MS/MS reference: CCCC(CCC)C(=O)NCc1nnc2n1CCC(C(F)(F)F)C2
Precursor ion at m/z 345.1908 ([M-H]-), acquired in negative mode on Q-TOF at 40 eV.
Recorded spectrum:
Big peaks, over 30% | 273.097 [C11H12F3N4O-], 116.031
Mid-size peaks, 5 to 30% | 305.178 [C16H22FN4O-], 299.168 [C14H21F2N4O-], 279.162 [C14H20FN4O-], 253.091 [C11H11F2N4O-], 168.139, 150.047 [C7H5FN3-]
CCS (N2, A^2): 182.1
